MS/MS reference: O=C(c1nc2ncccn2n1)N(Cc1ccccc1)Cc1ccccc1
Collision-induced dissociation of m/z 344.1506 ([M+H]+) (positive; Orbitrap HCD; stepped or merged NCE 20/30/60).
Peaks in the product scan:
# above 30% of base peak
91.0539 [C7H7+]
# 5-30%
164.0565 [C6H6N5O+], 181.1010 [C14H13+], 344.1495 [C20H18N5O+]
# below 5%
65.0382, 166.0773, 252.0879 [C13H10N5O+]
